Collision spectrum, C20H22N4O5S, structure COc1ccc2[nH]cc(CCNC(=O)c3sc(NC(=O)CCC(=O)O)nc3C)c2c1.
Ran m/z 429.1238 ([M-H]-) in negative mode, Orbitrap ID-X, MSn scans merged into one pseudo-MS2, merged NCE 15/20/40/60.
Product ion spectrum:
strong (>30%): 41.998 [CNO-] 98.024 [C4H4NO2-]
medium (5-30%): 41.014 70.996 113.017 [C4H5N2S-] 271.108
weak (<5%): 97.994 129.996
